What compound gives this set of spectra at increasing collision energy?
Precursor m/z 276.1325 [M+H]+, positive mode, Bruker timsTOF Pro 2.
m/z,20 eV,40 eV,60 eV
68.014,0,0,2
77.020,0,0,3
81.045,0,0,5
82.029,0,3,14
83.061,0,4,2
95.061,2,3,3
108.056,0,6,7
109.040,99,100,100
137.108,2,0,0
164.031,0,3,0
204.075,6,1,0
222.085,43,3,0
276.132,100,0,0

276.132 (C12H17F3N3O+) rules the low-energy spectrum, and 109.040 (C5H5N2O+) rules the high-energy one.
{"fragments": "222.085 C8H11F3N3O+; 109.040 C5H5N2O+", "formula": "C12H16F3N3O", "smiles": "Cn1cc(C(=O)N(CCC(F)(F)F)C2CCC2)cn1"}
